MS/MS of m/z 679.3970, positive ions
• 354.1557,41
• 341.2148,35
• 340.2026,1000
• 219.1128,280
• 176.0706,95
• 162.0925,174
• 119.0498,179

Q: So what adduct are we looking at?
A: [2M+H]+
Q: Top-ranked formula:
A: C20H25N3O2
Q: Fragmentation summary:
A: 340.2026 C20H26N3O2+, 219.1128 C12H15N2O2+, 176.0706 C10H10NO2+, 162.0925 C10H12NO+, 119.0498 C8H7O+
Q: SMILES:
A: C(=O)(CNC(=O)c1ccc(CN(C)C)cc1)Nc1ccccc1CC
Q: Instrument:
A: Bruker timsTOF Pro 2
Q: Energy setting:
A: stepped 20/40/60 eV
Q: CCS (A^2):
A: 261.1
